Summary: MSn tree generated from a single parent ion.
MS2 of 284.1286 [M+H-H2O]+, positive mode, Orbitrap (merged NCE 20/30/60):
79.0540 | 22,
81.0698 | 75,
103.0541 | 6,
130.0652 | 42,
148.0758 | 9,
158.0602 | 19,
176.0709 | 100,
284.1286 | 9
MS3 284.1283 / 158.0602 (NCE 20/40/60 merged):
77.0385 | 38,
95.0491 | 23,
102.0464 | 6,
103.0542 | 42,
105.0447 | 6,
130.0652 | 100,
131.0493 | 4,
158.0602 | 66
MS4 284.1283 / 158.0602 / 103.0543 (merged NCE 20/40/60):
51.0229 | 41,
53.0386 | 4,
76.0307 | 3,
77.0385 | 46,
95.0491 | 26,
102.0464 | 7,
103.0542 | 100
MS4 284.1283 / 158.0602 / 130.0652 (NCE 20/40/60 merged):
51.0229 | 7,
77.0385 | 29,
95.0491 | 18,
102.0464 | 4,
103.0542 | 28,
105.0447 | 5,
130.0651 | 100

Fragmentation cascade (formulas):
C17H18NO3+, minus C7H10O2 gives C10H8NO+, minus C2HNO gives C8H7+
C17H18NO3+, minus C7H10O2 gives C10H8NO+, minus CO gives C9H8N+
{"formula": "C17H19NO4", "smiles": "O=C(NCC(O)c1ccc(-c2ccco2)o1)C1CC=CCC1"}
